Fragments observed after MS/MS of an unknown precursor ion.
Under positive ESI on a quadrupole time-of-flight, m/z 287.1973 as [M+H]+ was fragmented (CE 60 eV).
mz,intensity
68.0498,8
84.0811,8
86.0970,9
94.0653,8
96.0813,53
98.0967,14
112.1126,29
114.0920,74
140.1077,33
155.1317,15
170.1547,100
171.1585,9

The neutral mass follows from [M+H]+ as 287.1973 - 1.0073 = 286.1900 Da.
Neutral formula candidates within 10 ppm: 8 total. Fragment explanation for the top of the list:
C15H22N6 -2.0 ppm, 36%
C14H26N2O4 +2.7 ppm, 98%
C12H23FN6O -6.0 ppm, 98%
C15H27FN2S +7.4 ppm, 36%
C14H27ClN4 -8.4 ppm, 36%
Parsimony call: C14H26N2O4 (+2.7 ppm, RDBE 3) beats C12H23FN6O, which covers the fragments equally but needs more heteroatom kinds.
Subformula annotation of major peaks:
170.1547 C10H20NO+, loss of C4H7NO3
155.1317 C9H17NO+, loss of C5H10NO3
140.1077 C8H14NO+, loss of C6H13NO3
114.0920 C6H12NO+, loss of C8H15NO3
112.1126 C7H14N+, loss of C7H13NO4
98.0967 C6H12N+, loss of C8H15NO4
96.0813 C6H10N+, loss of C8H17NO4
Assign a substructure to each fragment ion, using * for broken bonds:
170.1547 *C(C(C)C)N1CC(C)OC(C)C1
114.0920 *N1CC(C)OC(C)C1
Spectrum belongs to 3-[2-(2,6-dimethylmorpholin-4-yl)-3-methylbutanamido]propanoic acid (C14H26N2O4); structure given as CC1CN(C(C(=O)NCCC(=O)O)C(C)C)CC(C)O1.
Remember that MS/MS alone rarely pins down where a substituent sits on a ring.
